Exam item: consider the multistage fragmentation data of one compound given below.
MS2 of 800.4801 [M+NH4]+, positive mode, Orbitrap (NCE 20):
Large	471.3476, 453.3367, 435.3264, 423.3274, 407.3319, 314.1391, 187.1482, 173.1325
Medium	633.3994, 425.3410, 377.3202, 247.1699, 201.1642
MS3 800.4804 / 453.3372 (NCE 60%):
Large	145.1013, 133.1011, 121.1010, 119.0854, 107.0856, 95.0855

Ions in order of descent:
C41H70NO14+, minus C11H25NO11 gives C30H45O3+
{"formula": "C41H66O14", "smiles": "CC1(C)CCC2(C(=O)OC3OC(CO)C(O)C(O)C3O)CCC3(C)C(=CCC4C5(C)CC(O)C(OC6OCC(O)C(O)C6O)C(C)(CO)C5CCC43C)C2C1", "name": "3-Ara-28-Glc-Bayogenin", "main_genus": "Medicago"}
